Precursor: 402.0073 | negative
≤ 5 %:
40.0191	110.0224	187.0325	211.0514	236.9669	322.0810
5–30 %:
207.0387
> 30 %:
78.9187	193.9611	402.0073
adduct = [M-H]-
neutral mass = 403.0143
formula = C15H13BrF3N3O2
fragments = 211.0514 C12H7N2O2-; 207.0387 C7H6F3N2O2-; 193.9611 C8H5BrN-; 110.0224 C3H3F3N-; 78.9187 Br-
diagnostic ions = 78.9187 = bromide
smiles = O=C(NC1CCN(CC(F)(F)F)C1=O)c1[nH]c2ccccc2c1Br
instrument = Orbitrap ID-X, MSn scans merged into one pseudo-MS2
collision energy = NCE 20/30/40/60 merged
